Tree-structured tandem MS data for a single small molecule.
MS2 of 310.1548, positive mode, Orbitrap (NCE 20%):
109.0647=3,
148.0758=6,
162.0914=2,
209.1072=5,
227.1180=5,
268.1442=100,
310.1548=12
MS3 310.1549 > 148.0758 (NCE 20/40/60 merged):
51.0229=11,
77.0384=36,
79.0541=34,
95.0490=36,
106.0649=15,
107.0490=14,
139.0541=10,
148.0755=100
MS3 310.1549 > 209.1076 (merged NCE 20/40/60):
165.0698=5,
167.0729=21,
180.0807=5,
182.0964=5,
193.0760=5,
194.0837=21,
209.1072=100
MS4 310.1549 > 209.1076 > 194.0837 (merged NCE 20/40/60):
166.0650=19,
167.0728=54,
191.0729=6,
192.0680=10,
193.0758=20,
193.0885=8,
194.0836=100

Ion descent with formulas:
C18H20N3O2+ -(C9H10N2O)-> C9H10NO+
C18H20N3O2+ -(C4H7NO2)-> C14H13N2+ -(CH3)-> C13H10N2+
Determine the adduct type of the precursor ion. [M+H]+. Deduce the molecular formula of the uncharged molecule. C18H19N3O2. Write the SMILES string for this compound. CC(=O)N(C(C)=O)c1ccc(N=Nc2ccccc2C)cc1C. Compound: Diacetazotol.
